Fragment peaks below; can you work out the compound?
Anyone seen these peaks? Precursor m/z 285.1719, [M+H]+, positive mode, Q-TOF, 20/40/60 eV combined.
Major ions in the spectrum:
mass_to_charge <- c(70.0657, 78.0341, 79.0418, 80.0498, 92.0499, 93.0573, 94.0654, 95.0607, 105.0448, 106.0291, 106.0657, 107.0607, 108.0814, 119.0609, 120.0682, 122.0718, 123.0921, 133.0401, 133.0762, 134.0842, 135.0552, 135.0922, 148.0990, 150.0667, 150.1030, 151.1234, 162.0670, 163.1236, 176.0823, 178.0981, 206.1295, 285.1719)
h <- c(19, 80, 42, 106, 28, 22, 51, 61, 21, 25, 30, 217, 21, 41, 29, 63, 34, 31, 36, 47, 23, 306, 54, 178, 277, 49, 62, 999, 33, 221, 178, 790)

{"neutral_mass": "284.1637", "precursor_ion": "C16H21N4O+", "fragments": "206.1295 C11H16N3O+, 178.0981 C9H12N3O+, 163.1236 C10H15N2+, 150.1030 C8H12N3+, 135.0922 C8H11N2+, 107.0607 C6H7N2+, 80.0498 C5H6N+, 78.0341 C5H4N+", "formula": "C16H20N4O", "rdbe": "9", "groups": "amide; aniline nitrogen; pyridine", "smiles": "CCN(CC)c1ccc(CNC(=O)c2ccccn2)cn1", "name": "N-{[6-(diethylamino)pyridin-3-yl]methyl}pyridine-2-carboxamide"}
